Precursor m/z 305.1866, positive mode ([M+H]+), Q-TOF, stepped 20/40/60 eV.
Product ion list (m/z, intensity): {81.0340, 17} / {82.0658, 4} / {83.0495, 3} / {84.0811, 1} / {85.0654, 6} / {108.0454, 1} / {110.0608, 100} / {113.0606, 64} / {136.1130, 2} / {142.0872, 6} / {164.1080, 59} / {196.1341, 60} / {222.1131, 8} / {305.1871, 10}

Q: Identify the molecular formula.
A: C17H24N2O3
Q: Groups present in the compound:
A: amide, methoxy, pyridine, piperidine
Q: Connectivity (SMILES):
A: COCC1(C(=O)N2CCC(Oc3ccncc3C)CC2)CC1
